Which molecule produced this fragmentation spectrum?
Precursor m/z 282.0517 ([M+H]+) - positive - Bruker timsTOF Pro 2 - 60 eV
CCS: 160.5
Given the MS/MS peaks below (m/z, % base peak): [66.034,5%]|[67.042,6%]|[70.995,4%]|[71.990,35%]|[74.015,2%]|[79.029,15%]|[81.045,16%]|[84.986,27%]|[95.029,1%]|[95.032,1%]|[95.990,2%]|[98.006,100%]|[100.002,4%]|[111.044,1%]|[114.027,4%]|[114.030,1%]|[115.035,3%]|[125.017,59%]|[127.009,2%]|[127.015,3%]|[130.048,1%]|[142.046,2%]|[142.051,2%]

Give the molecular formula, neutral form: C12H9F2N3OS
What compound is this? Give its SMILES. O=C(CSc1ncccn1)Nc1ccc(F)c(F)c1
